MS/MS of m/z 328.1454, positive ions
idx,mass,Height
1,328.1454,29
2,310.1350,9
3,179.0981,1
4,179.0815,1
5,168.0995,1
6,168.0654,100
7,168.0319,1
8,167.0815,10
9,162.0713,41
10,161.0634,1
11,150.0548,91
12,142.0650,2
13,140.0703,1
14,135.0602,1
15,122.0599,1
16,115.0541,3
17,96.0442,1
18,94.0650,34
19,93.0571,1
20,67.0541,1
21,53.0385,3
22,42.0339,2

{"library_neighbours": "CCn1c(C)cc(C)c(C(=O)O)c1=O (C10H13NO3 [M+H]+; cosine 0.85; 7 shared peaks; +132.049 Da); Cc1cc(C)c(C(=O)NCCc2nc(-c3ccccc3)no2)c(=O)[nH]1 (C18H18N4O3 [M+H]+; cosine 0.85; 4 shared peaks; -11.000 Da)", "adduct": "[M+H]+", "candidate_formulas": "C18H18FN3O2 (-0.6 ppm), C11H18FN9S (-2.7 ppm), C13H27ClNO4P (+4.6 ppm); 22 CHNOPSFCl formulas within 5 ppm", "formula": "C18H18FN3O2", "fragments": "162.0713 C10H9FN+, 150.0548 C8H8NO2+, 94.0650 C6H8N+", "smiles": "Cc1cc(C)c(C(=O)NCCc2c[nH]c3ccc(F)cc23)c(=O)[nH]1", "instrument": "Orbitrap ID-X", "collision_energy": "stepped or merged NCE 20/30/60"}
